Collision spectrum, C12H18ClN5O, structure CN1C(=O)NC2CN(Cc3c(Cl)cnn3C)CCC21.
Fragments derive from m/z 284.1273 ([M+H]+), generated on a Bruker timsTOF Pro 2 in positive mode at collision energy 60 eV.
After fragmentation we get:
over 30% at m/z 129.022 [C5H6ClN2+].
5 to 30% at m/z 87.995 67.042 [C4H5N+] 102.011 101.003.
up to 5% at m/z 75.000 93.045 [C5H5N2+] 89.003 85.992 113.999 [C4H3ClN2+].
